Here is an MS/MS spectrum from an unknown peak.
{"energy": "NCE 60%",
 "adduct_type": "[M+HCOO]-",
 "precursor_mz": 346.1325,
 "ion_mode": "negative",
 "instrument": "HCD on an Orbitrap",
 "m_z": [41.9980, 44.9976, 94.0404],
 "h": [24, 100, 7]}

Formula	C15H16FN5O
Smiles	O=C(NCc1ccc(F)cc1)NC1CN(c2cnccn2)C1
